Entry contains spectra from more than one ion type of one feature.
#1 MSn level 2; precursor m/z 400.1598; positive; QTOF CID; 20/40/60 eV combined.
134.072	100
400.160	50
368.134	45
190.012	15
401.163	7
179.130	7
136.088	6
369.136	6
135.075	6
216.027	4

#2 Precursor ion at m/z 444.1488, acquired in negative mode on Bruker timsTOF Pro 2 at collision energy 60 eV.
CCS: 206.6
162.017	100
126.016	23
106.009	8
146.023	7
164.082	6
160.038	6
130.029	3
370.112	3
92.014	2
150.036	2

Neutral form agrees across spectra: 399.1525 from 400.1598 as [M+H]+, 399.1506 from 444.1488 as [M+HCOO]-.
Formula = C17H20F3N5O3
Fragments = from the [M+H]+ precursor, 368.134 C16H17F3N5O2+; 216.027 C9H5F3NO2+; 190.012 C7H3F3NO2+
Smiles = COCc1nc2n(n1)CC(NC(=O)c1ccc(C(F)(F)F)nc1OCC)CC2
